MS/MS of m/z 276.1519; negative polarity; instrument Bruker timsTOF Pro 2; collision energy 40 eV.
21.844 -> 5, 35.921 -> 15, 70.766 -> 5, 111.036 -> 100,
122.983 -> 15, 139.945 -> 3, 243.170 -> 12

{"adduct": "[M-H]-", "formula": "C15H20FN3O", "rdbe": "7", "smiles": "C1CC1C1CCCC(NC(=O)Nc2ccc(F)nc2)C1"}
